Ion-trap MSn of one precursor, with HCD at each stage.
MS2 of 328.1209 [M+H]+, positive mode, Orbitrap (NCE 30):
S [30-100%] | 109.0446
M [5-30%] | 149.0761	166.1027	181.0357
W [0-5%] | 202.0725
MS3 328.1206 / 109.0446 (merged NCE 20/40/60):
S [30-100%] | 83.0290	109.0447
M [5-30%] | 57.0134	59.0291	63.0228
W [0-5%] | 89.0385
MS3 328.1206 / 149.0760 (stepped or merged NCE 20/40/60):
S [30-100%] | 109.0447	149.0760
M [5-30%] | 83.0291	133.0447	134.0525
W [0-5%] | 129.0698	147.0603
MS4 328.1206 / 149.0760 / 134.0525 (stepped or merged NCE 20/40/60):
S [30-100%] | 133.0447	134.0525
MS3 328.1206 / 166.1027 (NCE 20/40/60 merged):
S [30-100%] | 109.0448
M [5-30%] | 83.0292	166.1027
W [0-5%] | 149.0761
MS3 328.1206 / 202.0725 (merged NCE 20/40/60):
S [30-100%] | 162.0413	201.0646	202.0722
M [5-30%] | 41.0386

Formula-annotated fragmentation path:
C16H15FN5O2+, minus C9H9N5O2 gives C7H6F+
C16H15FN5O2+, minus C6H5N5O2 gives C10H10F+, minus CH3 gives C9H7F+
C16H15FN5O2+, minus C6H2N4O2 gives C10H13FN+
C16H15FN5O2+, minus C7H7FO gives C9H8N5O+
formula	C16H14FN5O2
smiles	O=C(c1[nH]nc2c(=O)[nH]cnc12)N(Cc1ccccc1F)C1CC1
